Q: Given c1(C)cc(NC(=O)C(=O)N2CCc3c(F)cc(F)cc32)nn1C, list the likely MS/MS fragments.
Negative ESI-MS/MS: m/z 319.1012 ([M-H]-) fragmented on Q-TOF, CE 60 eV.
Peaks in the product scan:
107.0299 8 C7H4F-
127.0363 7 C7H5F2-
132.0259 7 C8H3FN-
152.0315 100 C8H4F2N-
154.0467 17 C8H6F2N-
CCS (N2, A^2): 178.8
